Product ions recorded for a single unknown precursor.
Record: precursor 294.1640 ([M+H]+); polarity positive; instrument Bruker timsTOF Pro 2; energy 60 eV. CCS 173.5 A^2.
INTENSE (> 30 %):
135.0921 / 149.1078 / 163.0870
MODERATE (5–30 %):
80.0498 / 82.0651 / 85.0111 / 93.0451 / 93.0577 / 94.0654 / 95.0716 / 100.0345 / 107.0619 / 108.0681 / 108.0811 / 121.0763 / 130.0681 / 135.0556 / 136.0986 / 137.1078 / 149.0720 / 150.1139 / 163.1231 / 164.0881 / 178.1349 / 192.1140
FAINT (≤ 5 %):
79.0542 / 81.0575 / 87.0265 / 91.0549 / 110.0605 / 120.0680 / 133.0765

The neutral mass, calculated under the [M+H]+ assumption, is 294.1640 - 1.0073 = 293.1567 Da.
Mass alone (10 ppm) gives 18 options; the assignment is C15H23N3OS, error +1.8 ppm, RDBE 6.
Fragment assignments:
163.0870 C9H11N2O+, loss of C6H13NS
135.0921 C8H11N2+, loss of C7H13NOS
135.0556 C7H7N2O+, loss of C8H17NS
121.0763 C7H9N2+, loss of C8H15NOS
108.0681 C6H8N2+, loss of C9H16NOS
107.0619 C6H7N2+, loss of C9H17NOS
94.0654 C6H8N+, loss of C9H16N2OS
Candidate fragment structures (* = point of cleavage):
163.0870 *C(=O)c1c2c(nn1C)CCCC2
135.0921 *c1c2c(nn1C)CCCC2
121.0763 *c1c2c(nn1*)CCCC2
Answer: 2-methyl-3-[4-(methylsulfanyl)piperidine-1-carbonyl]-4,5,6,7-tetrahydro-2H-indazole; C15H23N3OS; CSC1CCN(C(=O)c2c3c(nn2C)CCCC3)CC1
